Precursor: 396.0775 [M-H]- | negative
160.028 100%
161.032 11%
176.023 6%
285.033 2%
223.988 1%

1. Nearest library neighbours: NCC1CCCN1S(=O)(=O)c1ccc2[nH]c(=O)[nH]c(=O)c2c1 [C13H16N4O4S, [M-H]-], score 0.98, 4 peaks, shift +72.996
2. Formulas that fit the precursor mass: C19H21Cl2NO4 (0.0 ppm), C18H15N5O4S (+0.8 ppm), C14H27Cl2F2NOS2 (-7.9 ppm); 181 CHNOPSFCl formulas within 10 ppm
3. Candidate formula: C18H15N5O4S
4. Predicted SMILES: c1cc(S(=O)(=O)Nc2ccc(Cn3ccnc3)cc2)cc2c(=O)[nH]c(=O)[nH]c12
5. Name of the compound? N-{4-[(1H-imidazol-1-yl)methyl]phenyl}-2,4-dioxo-1,2,3,4-tetrahydroquinazoline-6-sulfonamide
6. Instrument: Bruker timsTOF Pro 2
7. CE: 40 eV
8. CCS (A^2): 197.3
